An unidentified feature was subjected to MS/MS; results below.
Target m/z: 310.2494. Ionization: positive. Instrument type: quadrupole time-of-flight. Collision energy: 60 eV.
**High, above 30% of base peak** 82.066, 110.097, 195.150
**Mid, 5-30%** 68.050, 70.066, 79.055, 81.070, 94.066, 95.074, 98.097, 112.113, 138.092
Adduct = [M+H]+
Neutral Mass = 309.2416
Precursor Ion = C17H32N3O2+
Formula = C17H31N3O2
Smiles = C=CCNC(=O)CN1CCC(CN2CC(C)OC(C)C2)CC1
